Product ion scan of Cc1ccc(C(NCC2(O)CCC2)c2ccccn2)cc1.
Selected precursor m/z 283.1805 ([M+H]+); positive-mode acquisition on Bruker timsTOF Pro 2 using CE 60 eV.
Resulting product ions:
large [above 30% of base peak]: 167.074 [C12H9N+] | medium [5-30%]: 166.065 [C12H8N+], 180.081 [C13H10N+], 181.088 [C13H11N+] | small [below 5%]: 139.055, 182.096 [C13H12N+]
